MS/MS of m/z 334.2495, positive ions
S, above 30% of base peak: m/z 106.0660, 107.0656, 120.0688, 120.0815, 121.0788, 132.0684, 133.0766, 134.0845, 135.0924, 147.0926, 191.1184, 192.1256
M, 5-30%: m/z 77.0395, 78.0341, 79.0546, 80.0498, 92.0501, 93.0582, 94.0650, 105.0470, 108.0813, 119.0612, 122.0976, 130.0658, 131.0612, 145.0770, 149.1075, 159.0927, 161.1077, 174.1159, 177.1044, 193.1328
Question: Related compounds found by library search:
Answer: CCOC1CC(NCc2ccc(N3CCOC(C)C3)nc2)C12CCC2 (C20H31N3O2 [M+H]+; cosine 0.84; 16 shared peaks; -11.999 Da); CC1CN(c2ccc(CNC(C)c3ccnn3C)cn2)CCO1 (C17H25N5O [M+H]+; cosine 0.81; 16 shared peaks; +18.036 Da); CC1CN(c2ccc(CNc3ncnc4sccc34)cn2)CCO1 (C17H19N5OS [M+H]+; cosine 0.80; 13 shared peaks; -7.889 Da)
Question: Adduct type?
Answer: [M+H]+
Question: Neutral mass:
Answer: 333.2416
Question: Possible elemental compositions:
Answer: C19H31N3O2 (+1.8 ppm), C18H36ClNO2 (-3.7 ppm), C16H35N3O2S (-8.3 ppm), C14H29F2N7 (-9.1 ppm), C15H27N9 (+9.8 ppm); 11 CHNOPSFCl formulas within 10 ppm
Question: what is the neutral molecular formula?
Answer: C19H31N3O2
Question: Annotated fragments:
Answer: 147.0926 C9H11N2+; 134.0845 C8H10N2+; 133.0766 C8H9N2+
Question: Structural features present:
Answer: secondary amine, pyridine, morpholine
Question: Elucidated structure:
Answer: CCOC1CC(NCc2ccc(N3CCOC(C)C3)nc2)C1(C)C
Question: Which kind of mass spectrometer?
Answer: Bruker timsTOF Pro 2
Question: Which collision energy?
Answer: 60 eV
Question: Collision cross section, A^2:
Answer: 194.6
